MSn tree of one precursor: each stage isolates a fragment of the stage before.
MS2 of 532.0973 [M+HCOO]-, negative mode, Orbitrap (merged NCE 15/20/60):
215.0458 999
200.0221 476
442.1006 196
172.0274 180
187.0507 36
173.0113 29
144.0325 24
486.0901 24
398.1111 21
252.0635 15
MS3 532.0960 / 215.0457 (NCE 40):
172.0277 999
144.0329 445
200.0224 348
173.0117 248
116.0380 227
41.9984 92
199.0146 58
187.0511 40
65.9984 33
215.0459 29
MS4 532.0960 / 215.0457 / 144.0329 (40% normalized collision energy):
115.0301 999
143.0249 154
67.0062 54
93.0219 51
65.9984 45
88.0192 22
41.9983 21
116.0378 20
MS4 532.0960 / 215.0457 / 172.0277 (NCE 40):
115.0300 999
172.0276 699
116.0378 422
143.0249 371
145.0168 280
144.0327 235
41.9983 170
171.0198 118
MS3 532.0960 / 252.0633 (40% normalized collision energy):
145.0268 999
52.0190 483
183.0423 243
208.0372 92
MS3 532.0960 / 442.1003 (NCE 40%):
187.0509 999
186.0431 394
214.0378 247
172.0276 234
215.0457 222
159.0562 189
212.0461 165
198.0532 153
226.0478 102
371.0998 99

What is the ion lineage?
C24H17F3N3O8-, minus C2H2O4 gives C22H15F3N3O4-
FORMULA: C23H16F3N3O6
NAME: Fulacimstat
SMILES: Cn1c(=O)oc2cc(-n3cc(C(=O)O)c(=O)n(C4CCc5c4cccc5C(F)(F)F)c3=O)ccc21
